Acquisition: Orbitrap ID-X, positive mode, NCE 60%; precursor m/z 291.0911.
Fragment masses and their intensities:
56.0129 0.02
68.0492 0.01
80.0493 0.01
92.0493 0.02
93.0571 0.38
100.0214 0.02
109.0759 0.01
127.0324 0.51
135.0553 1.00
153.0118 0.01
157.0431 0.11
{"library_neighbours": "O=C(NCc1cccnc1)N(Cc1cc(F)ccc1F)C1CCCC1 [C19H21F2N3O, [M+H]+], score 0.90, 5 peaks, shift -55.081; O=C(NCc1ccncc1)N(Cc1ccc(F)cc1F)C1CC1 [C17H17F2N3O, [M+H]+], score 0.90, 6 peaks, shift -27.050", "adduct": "[M+H]+", "candidate_formulas": "C13H14N4O2S (+0.3 ppm), C12H16ClFN2O3 (+1.6 ppm), C8H17F3N4S2 (-2.9 ppm), C8H18O11 (-3.8 ppm), C10H21ClFO4P (-4.1 ppm); 25 CHNOPSFCl formulas within 5 ppm", "formula": "C13H14N4O2S", "fragments": "157.0431 C6H9N2OS+, 135.0553 C7H7N2O+, 127.0324 C5H7N2S+, 93.0571 C6H7N+", "smiles": "O=C(NCc1cccnc1)Nc1nc2c(s1)COCC2"}
